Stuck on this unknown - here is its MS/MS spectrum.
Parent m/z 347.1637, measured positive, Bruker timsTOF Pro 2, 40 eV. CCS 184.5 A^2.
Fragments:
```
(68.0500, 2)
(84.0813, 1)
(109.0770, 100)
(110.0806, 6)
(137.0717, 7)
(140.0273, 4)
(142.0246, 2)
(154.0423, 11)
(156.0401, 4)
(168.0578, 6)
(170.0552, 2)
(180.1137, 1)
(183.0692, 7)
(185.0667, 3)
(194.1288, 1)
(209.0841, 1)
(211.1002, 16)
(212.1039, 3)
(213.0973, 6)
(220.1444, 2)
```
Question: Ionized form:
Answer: [M+H]+
Question: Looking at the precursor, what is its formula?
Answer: C18H24ClN4O+
Question: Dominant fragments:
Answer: 211.1002 C11H16ClN2+; 183.0692 C9H12ClN2+; 154.0423 C8H9ClN+; 137.0717 C7H9N2O+; 109.0770 C6H9N2+
Question: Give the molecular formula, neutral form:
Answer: C18H23ClN4O
Question: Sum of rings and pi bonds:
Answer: 9
Question: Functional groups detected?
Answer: amide; aniline nitrogen; benzene ring; pyrazole; aryl chloride
Question: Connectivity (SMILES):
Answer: Cc1n[nH]c(C)c1CC(=O)N1CCCN(c2ccccc2Cl)CC1
